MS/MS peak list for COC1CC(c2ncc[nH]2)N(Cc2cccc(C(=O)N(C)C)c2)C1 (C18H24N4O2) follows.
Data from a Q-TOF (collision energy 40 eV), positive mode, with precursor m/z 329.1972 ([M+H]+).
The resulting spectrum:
91.0547;0.08 C7H7+
119.0496;1.00 C8H7O+
162.0919;0.40 C10H12NO+
184.0764;0.17 C12H10NO+
229.1342;0.32 C14H17N2O+
